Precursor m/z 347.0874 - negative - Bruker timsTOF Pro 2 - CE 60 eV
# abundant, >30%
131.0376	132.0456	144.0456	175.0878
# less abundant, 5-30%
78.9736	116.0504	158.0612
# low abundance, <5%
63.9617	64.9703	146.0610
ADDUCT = [M-H]-
FORMULA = C17H17FN2O3S
SMILES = O=C1Cc2ccccc2N1CCNS(=O)(=O)Cc1ccc(F)cc1
